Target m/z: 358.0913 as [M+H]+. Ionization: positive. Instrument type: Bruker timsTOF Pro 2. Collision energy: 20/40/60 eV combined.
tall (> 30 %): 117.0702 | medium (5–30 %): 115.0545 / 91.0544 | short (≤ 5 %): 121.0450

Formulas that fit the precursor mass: C19H16FNO3S (+1.5 ppm), C16H17F2NO4S (-1.7 ppm), C8H19ClF3N5O3S (-2.5 ppm), C13H21ClFNO5S (+7.6 ppm); 98 CHNOPSFCl formulas within 10 ppm
Formula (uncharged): C19H16FNO3S
Ion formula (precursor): C19H17FNO3S+
Major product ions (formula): 117.0702 C9H9+, 115.0545 C9H7+, 91.0544 C7H7+
Indicative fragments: 91.0544 = benzyl/tropylium
Functional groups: sulfone; benzene ring; aryl fluoride
Proposed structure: O=S(=O)(CC=Cc1ccccc1)Cc1coc(-c2ccc(F)cc2)n1
